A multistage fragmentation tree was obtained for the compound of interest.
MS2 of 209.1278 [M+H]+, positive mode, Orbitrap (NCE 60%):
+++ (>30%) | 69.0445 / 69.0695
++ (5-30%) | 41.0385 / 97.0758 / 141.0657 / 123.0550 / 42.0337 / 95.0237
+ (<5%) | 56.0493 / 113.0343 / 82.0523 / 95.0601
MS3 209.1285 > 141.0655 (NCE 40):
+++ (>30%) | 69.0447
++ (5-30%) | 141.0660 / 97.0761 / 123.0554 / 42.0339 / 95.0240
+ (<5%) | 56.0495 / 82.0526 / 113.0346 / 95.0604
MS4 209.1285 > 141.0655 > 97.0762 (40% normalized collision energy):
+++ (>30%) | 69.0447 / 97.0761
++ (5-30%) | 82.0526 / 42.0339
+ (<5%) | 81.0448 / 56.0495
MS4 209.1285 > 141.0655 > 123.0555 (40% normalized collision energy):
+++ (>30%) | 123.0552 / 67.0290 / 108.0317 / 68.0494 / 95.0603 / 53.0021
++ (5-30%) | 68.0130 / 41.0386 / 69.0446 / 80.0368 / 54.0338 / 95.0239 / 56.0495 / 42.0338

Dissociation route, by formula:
C11H17N2O2+ -(C5H8)-> C6H9N2O2+ -(CO2)-> C5H9N2+
C11H17N2O2+ -(C5H8)-> C6H9N2O2+ -(H2O)-> C6H7N2O+
Candidate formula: C11H16N2O2. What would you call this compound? 1-cyclopentyl-5-ethyl-1H-pyrazole-4-carboxylic acid. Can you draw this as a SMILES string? CCc1c(C(=O)O)cnn1C1CCCC1.
